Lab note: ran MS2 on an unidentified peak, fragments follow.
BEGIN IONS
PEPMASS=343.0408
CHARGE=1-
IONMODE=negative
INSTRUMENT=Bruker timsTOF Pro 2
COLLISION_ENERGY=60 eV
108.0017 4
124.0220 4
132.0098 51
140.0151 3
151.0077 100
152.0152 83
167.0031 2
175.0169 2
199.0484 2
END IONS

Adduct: [M-H]-
Neutral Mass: 344.0478
Precursor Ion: C13H12FN2O6S-
Fragments: 152.0152 C7H3FNO2-
Formula: C13H13FN2O6S
Smiles: CC1CN(S(=O)(=O)c2cc3oc(=O)[nH]c3cc2F)CC1C(=O)O
